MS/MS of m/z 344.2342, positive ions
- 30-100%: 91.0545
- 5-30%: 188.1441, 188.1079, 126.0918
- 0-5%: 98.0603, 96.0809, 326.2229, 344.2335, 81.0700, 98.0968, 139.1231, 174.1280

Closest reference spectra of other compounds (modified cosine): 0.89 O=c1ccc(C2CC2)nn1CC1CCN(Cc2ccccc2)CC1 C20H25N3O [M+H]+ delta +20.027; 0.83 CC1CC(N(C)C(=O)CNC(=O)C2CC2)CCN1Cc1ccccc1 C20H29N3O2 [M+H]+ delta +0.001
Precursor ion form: [M+H]+
Formula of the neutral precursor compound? C20H29N3O2
Main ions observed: 188.1441 C13H18N+, 188.1079 C12H14NO+, 126.0918 C7H12NO+, 98.0603 C5H8NO+, 91.0545 C7H7+
Substructure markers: 91.0545 = benzyl/tropylium
Structure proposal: CN(CC1CCCCN1Cc1ccccc1)C(=O)C1CCCC(=O)N1
Which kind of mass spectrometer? Bruker timsTOF Pro 2
Which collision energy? 40 eV
CCS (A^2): 182.0
